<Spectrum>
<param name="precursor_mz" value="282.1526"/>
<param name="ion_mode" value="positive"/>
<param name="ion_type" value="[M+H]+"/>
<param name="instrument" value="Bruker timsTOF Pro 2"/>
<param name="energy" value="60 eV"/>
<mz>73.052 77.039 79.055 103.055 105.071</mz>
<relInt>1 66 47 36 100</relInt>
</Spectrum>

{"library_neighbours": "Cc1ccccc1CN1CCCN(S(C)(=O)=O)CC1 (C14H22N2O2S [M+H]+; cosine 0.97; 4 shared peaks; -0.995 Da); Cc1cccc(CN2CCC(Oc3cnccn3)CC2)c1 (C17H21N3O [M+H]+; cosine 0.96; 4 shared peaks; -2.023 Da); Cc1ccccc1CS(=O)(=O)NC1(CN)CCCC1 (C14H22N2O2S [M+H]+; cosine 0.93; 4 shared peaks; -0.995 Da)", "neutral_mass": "281.1449", "candidate_formulas": "C15H23NO2S (+1.3 ppm), C10H24ClN5S (+4.4 ppm), C12H21F2NO4 (+5.2 ppm); 13 CHNOPSFCl formulas within 10 ppm", "formula": "C15H23NO2S", "fragments": "105.071 C8H9+, 103.055 C8H7+, 79.055 C6H7+, 77.039 C6H5+", "groups": "amide; benzene ring", "smiles": "Cc1cccc(CS(=O)C(C)C(=O)NC(C)(C)C)c1"}
